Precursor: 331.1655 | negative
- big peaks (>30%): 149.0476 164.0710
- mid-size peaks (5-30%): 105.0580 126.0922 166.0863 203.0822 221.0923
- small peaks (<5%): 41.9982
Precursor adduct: [M-H]-. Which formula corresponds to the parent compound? C18H24N2O4. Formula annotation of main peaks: 221.0923 C11H13N2O3-; 164.0710 C9H10NO2-; 149.0476 C8H7NO2-. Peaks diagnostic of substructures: 41.9982 = cyanate. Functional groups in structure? ester; amide; methoxy; benzene ring. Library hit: Methyl 4-(2-(cyclohexanecarboxamido)acetamido)-3-methylbenzoate. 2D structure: COC(=O)c1ccc(NC(=O)CNC(=O)C2CCCCC2)c(C)c1. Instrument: Orbitrap ID-X. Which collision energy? 60% (normalized).
